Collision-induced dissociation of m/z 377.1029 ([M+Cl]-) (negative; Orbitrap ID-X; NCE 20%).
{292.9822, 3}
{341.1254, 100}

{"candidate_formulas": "C12H21F3N4O2S (-0.7 ppm), C18H14N8 (-1.9 ppm), C17H18N4O4 (+2.0 ppm); 29 CHNOPSFCl formulas within 5 ppm", "formula": "C17H18N4O4", "fragments": "341.1254 C17H17N4O4-", "smiles": "O=C(c1ccoc1)N1CCN(C(=O)c2cc(=O)[nH]c(C3CC3)n2)CC1"}
